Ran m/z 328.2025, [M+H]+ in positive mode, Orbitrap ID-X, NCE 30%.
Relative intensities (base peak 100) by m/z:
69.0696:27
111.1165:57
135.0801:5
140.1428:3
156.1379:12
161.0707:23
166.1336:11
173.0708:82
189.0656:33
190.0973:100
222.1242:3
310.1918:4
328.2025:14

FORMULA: C19H25N3O2
SMILES: CC1(C)CCC(C(=O)NCCc2nnc(-c3ccccc3)o2)CC1
